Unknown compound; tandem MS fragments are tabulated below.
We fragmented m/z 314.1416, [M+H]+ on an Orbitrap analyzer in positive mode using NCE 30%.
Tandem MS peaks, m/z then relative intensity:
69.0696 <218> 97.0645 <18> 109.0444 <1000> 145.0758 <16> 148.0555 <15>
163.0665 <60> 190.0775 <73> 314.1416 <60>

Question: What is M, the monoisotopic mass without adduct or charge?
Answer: 313.1339
Question: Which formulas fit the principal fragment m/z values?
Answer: 109.0444 C7H6F+, 69.0696 C5H9+
Question: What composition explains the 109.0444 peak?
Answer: C7H6F+
Question: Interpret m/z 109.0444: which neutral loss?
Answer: C9H11N5O
Question: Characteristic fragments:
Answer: 109.0444 = fluorobenzyl
Question: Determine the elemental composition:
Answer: C16H16FN5O
Question: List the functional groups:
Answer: benzene ring, aryl fluoride
Question: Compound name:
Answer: 5-CYCLOPENTYL-3-{1-[(3-FLUOROPHENYL)METHYL]-1H-1,2,3-TRIAZOL-4-YL}-1,2,4-OXADIAZOLE
Question: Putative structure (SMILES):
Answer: Fc1cccc(Cn2cc(-c3noc(C4CCCC4)n3)nn2)c1
